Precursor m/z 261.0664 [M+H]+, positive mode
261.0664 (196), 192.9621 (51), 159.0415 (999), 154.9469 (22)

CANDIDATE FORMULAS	C10H13ClF4O (+0.1 ppm), C11H11F3N2S (-1.5 ppm), C10H14Cl2N4 (-1.6 ppm), C9H18Cl2O4 (+3.5 ppm), C15H13ClO2 (-4.9 ppm); 20 CHNOPSFCl formulas within 5 ppm
FORMULA	C11H11F3N2S
PRECURSOR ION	C11H12F3N2S+
FRAGMENTS	159.0415 C8H6F3+
RDBE	6
SMILES	FC(F)(F)c1ccc(CSC2=NCCN2)cc1
INSTRUMENT	Orbitrap ID-X
COLLISION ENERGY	NCE 30%
